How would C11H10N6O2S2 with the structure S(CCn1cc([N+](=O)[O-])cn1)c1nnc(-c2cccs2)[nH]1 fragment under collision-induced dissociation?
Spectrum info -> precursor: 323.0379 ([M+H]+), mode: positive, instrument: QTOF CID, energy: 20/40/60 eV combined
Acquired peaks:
Dominant (30-100%): m/z 110.007 [C5H4NS+]	210.016 [C8H8N3S2+]
Intermediate (5-30%): m/z 108.999 [C5H3NS+]	151.033	212.012	323.038 [C11H11N6O2S2+]
Minor (0-5%): m/z 112.002	123.002 [C5H3N2S+]	140.046 [C5H6N3O2+]	152.030	153.979	184.000 [C6H6N3S2+]
CCS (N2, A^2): 170.6
